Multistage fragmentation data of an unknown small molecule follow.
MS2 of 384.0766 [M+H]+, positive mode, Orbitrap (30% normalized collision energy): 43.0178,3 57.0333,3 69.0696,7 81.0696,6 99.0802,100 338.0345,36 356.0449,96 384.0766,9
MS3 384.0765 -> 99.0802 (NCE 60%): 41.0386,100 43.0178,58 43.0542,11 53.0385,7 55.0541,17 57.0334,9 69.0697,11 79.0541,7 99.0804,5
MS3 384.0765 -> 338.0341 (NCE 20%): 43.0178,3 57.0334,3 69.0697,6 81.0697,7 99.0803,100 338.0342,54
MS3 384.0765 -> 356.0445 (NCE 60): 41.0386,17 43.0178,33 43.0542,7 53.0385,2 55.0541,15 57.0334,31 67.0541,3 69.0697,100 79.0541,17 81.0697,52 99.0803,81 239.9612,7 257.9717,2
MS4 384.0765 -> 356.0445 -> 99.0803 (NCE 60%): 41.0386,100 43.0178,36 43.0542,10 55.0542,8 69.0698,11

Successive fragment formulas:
C18H20Cl2NO4+ -(C12H9Cl2NO3)-> C6H11O+
C18H20Cl2NO4+ -(C2H6O)-> C16H14Cl2NO3+
C18H20Cl2NO4+ -(C2H4)-> C16H16Cl2NO4+ -(C10H5Cl2NO3)-> C6H11O+
{"formula": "C18H19Cl2NO4", "smiles": "O=C(OCC)c1cn(CC2CCOCC2)c2cc(Cl)cc(Cl)c2c1=O"}
